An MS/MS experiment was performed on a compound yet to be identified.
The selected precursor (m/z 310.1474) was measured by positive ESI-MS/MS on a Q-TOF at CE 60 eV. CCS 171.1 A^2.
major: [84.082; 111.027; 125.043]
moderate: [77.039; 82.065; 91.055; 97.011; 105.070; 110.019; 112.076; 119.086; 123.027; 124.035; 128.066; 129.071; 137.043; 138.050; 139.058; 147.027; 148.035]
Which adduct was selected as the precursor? [M+H]+
Write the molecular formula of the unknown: C16H23NO3S
Tentative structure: C1CC(C)(C(=O)O)CN1C(=O)CCCc1cc(C)sc1C
